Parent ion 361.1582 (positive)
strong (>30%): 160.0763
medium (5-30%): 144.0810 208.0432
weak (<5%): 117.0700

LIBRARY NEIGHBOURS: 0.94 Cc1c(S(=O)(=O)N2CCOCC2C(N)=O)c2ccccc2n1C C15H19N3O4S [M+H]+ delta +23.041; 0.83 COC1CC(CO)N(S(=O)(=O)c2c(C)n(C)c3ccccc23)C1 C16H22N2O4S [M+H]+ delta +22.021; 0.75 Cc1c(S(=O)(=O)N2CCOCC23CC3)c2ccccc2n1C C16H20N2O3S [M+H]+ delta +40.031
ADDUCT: [M+H]+
NEUTRAL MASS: 360.1508
FORMULA: C19H24N2O3S
FRAGMENTS: 208.0432 C10H10NO2S+, 144.0810 C10H10N+
RDBE: 9
GROUPS: sulfonamide, benzene ring, indole
SMILES: Cc1c(S(=O)(=O)N2CC3(CCCO3)C2C2CC2)c2ccccc2n1C
INSTRUMENT: Bruker timsTOF Pro 2
COLLISION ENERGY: 40 eV
CCS: 180.5
